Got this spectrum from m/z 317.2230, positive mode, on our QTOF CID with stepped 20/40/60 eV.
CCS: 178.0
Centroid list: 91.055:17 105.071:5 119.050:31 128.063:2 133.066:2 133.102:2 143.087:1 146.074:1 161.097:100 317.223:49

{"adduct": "[M+H]+", "neutral_mass": "316.2151", "precursor_ion": "C19H29N2O2+", "fragments": "161.097 C11H13O+; 119.050 C8H7O+; 105.071 C8H9+; 91.055 C7H7+", "diagnostic_ions": "91.055 = benzyl/tropylium", "formula": "C19H28N2O2", "rdbe": "7", "groups": "amide; tertiary amine; benzene ring; piperidine", "smiles": "CC(=O)NCC1CCN(Cc2cccc3c2OC(C)(C)C3)CC1"}
